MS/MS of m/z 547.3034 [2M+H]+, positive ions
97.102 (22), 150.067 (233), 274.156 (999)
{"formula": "C15H19N3O2", "fragments": "274.156 C15H20N3O2+, 150.067 C7H8N3O+", "smiles": "O=C(CC1CCCCC1)Nc1ccc2[nH]c(=O)[nH]c2c1", "instrument": "Bruker timsTOF Pro 2", "collision_energy": "stepped 20/40/60 eV", "ccs": "243.4"}
